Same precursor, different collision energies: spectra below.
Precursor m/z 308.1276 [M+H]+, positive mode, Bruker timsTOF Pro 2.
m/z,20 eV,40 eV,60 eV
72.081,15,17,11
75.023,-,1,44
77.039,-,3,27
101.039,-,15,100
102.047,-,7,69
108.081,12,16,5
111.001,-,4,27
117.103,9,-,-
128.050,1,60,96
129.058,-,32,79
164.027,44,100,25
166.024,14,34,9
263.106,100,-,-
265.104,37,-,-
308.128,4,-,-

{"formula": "C14H18ClN5O", "smiles": "CCC(C)(NCc1cn(-c2ccc(Cl)cc2)nn1)C(N)=O"}
